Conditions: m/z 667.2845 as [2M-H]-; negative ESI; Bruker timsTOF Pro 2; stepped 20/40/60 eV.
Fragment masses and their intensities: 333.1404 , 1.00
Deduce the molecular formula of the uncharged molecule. C16H22N4O2S
PRECURSOR_FORMULA: C32H43N8O4S2-
